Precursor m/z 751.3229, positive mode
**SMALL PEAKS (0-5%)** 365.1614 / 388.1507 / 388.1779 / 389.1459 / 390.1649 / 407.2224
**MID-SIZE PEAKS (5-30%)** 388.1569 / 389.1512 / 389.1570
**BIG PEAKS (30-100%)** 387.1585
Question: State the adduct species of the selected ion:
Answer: [2M+Na]+
Question: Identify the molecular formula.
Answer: C18H25ClN4O2
Question: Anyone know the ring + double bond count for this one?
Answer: 8
Question: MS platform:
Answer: Bruker timsTOF Pro 2
Question: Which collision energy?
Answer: 20 eV
Question: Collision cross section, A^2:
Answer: 279.6
